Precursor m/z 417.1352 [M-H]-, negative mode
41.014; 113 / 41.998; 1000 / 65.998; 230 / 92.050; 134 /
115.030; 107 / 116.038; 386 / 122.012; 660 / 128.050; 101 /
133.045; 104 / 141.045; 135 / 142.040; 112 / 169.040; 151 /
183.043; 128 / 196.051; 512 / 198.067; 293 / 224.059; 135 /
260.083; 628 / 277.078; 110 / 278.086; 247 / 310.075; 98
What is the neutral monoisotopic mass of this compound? 418.1441
Elemental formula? C23H19FN4O3
Annotate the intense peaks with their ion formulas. 196.051 C11H6N3O-, 122.012 C5H2N2O2-, 41.998 CNO-
Neutral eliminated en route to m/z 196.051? C12H12FNO2
Predicted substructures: amide; lactam; benzene ring; aryl fluoride; alkyne
Connectivity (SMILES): C#CCNC(=O)c1cccc(-c2noc(C3CC(=O)N(C)C3c3ccc(F)cc3)n2)c1
Which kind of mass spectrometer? Orbitrap ID-X
Energy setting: NCE 60%
